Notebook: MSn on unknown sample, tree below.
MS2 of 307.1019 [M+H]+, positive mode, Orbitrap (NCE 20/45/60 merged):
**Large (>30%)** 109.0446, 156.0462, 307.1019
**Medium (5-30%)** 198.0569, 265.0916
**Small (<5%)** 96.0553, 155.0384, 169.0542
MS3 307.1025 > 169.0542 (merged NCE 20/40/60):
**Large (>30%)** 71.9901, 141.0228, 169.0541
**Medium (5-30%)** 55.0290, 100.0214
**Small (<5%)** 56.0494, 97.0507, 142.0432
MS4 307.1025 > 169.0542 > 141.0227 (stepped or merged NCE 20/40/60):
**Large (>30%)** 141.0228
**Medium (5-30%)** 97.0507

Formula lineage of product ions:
C14H16FN4OS+ -(C8H7FO)-> C6H9N4S+ -(C2H4)-> C4H5N4S+
1. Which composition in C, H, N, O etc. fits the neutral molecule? C14H15FN4OS
2. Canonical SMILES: CC(=O)N1CCCn2c(SCc3ccc(F)cc3)nnc21
3. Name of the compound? 8-acetyl-5,6,7,8-tetrahydro[1,2,4]triazolo[4,3-a]pyrimidin-3-yl 4-fluorobenzyl sulfide
